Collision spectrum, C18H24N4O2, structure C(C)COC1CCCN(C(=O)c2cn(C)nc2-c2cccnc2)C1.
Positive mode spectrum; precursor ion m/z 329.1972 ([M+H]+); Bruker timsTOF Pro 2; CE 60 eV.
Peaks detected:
m/z 77.039 intensidad 11, m/z 103.054 intensidad 13, m/z 104.050 intensidad 9, m/z 130.065 intensidad 19, m/z 131.062 intensidad 16, m/z 145.040 intensidad 11 = C8H5N2O+, m/z 159.056 intensidad 11 = C9H7N2O+, m/z 186.067 intensidad 100 = C10H8N3O+.
CCS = 180.6
